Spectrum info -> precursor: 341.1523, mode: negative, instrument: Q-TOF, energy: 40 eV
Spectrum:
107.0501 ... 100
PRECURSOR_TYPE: [M+HCOO]-. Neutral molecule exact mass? 296.1536. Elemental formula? C15H21FN2O3. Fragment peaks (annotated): 107.0501 C7H7O-. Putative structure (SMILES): Cc1ccccc1OCCNC(=O)N1CC(F)CC1CO.
